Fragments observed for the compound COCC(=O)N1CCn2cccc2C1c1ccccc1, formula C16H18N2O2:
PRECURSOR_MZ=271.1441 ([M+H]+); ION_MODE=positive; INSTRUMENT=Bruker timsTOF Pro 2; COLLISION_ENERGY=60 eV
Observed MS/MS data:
>30%: 128.0630 / 91.0555 [C7H7+] / 156.0814 [C11H10N+] / 167.0737 [C12H9N+] / 154.0660 [C11H8N+] / 127.0549 / 168.0811 [C12H10N+] / 77.0400 [C6H5+]
5-30%: 106.0659 [C7H8N+] / 78.0351 [C5H4N+] / 116.0717 [C5H10NO2+] / 115.0552 [C9H7+] / 103.0554 [C8H7+] / 79.0556 [C6H7+] / 104.0506 [C7H6N+]
CCS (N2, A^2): 162.3
